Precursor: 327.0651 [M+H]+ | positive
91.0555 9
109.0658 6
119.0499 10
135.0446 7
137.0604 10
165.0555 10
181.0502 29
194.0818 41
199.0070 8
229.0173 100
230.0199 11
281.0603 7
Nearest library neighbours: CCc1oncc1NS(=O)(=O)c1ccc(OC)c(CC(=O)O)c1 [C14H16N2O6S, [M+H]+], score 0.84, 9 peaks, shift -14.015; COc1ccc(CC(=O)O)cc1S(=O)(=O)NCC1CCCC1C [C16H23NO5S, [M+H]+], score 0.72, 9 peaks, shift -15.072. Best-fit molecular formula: C13H14N2O6S. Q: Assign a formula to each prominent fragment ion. 229.0173 C9H9O5S+, 165.0555 C9H9O3+, 137.0604 C8H9O2+, 119.0499 C8H7O+, 91.0555 C7H7+. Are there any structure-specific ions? 91.0555 = benzyl/tropylium. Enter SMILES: COc1ccc(CC(=O)O)cc1S(=O)(=O)Nc1cnoc1C. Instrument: Bruker timsTOF Pro 2. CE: 20 eV. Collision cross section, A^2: 164.2.
